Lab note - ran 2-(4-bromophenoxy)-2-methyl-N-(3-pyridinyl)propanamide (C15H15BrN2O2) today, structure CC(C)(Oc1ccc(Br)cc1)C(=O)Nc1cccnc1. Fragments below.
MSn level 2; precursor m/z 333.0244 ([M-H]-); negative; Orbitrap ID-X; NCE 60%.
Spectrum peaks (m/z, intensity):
STRONG (>30%): 78.918 [Br-], 170.944
MEDIUM (5-30%): 41.998 [CNO-], 44.998, 94.029, 161.071
